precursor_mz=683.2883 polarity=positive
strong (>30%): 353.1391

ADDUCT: [2M+Na]+
FORMULA: C17H19FN4O2
INSTRUMENT: Bruker timsTOF Pro 2
COLLISION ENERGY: 60 eV
CCS: 251.4
